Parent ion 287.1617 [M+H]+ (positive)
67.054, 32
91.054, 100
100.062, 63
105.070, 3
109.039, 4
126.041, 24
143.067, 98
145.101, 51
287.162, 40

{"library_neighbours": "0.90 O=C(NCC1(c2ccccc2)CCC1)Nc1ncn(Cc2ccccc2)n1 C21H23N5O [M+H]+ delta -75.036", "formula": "C14H18N6O", "fragments": "143.067 C3H7N6O+, 100.062 C2H6N5+, 91.054 C7H7+", "smiles": "Cn1nnc(NC(=O)NCC2CC(c3ccccc3)C2)n1", "instrument": "Orbitrap ID-X", "collision_energy": "20% (normalized)"}
